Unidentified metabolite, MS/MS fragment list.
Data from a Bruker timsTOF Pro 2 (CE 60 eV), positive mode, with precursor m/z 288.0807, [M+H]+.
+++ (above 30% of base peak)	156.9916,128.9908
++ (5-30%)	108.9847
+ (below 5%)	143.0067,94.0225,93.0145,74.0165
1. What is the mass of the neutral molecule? 287.0724
2. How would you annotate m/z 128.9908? C6H3ClF+
3. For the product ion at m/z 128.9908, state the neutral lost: C7H13NO3
4. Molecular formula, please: C13H15ClFNO3
5. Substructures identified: amide, alcohol, methoxy, benzene ring, pyrrolidine, aryl fluoride, aryl chloride
6. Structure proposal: COC1CC(CO)N(C(=O)c2ccc(Cl)c(F)c2)C1
